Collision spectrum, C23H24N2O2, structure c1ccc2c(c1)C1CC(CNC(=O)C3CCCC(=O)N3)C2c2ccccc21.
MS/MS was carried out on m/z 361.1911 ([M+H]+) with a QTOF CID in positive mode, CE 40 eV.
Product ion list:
178.079 100 C14H10+
219.118 93 C17H15+
98.061 80 C5H8NO+
236.144 27 C17H18N+
191.087 16 C15H11+
91.055 14 C7H7+
183.114 9 C9H15N2O2+
204.094 7 C16H12+
141.071 3 C11H9+
